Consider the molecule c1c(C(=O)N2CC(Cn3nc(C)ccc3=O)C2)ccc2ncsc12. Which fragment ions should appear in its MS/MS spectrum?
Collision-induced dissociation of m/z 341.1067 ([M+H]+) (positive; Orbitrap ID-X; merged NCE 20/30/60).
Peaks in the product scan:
major (>30%):
162.001 [C8H4NOS+] 181.097 341.106 [C17H17N4O2S+]
moderate (5-30%):
111.055 [C5H7N2O+] 123.055 [C6H7N2O+] 134.006 [C7H4NS+] 151.086 [C8H11N2O+] 163.087 [C9H11N2O+] 231.059 [C12H11N2OS+]
minor (<5%):
69.033 [C4H5O+] 95.060 [C5H7N2+] 135.091 [C8H11N2+] 141.066 152.016
